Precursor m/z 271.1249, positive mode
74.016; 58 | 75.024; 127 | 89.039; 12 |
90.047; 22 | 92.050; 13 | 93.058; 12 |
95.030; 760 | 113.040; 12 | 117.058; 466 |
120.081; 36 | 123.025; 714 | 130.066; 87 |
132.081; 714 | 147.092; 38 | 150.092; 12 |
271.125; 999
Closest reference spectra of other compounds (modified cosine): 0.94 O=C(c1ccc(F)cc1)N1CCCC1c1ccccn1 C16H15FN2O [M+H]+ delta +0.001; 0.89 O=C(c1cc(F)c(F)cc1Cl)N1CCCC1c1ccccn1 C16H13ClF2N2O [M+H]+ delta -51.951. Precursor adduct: [M+H]+. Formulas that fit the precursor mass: C16H15FN2O (+2.9 ppm), C6H13F3N8O (+4.4 ppm), C16H18N2S (-5.4 ppm), C12H21ClF2O2 (-8.1 ppm), C13H19FN2OS (-9.6 ppm); 24 CHNOPSFCl formulas within 10 ppm. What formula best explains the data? C16H15FN2O. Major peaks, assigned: 132.081 C9H10N+, 130.066 C9H8N+, 123.025 C7H4FO+, 120.081 C8H10N+, 117.058 C8H7N+, 95.030 C6H4F+. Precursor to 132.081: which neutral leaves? C7H6FNO. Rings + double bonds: 10. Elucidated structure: c1c(F)cccc1C(=O)N1CCCC1c1ccccn1. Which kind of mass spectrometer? Bruker timsTOF Pro 2. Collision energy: 20/40/60 eV combined. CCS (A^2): 160.9.
